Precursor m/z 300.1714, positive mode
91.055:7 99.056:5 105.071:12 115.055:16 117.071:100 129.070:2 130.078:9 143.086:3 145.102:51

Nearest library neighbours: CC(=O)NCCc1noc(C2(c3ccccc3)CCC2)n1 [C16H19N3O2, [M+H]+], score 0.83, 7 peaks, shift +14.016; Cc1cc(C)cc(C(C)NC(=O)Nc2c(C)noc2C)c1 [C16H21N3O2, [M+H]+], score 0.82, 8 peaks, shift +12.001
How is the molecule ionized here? [M+H]+
Which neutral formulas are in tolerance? C9H23ClFN7O (+1.5 ppm), C17H21N3O2 (+2.5 ppm), C15H26NO3P (-3.0 ppm), C12H22ClN7 (+5.4 ppm), C10H18FN9O (+7.7 ppm); 22 CHNOPSFCl formulas within 10 ppm
Neutral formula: C17H21N3O2
Functional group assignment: amide; benzene ring
Write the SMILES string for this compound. CCc1nnc(CNC(=O)C2(c3ccccc3C)CCC2)o1
Instrument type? Bruker timsTOF Pro 2
Collision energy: 40 eV
CCS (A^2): 172.9
